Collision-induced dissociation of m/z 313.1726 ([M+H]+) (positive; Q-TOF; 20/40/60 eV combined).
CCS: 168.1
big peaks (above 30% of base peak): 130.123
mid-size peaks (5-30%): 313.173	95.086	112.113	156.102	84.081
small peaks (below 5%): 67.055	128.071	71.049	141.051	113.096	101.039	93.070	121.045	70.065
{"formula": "C16H22F2N2O2", "smiles": "O=C(NCCc1ccc(F)cc1F)N1CCCCC1CCO", "name": "N-[2-(2,4-difluorophenyl)ethyl]-2-(2-hydroxyethyl)piperidine-1-carboxamide"}
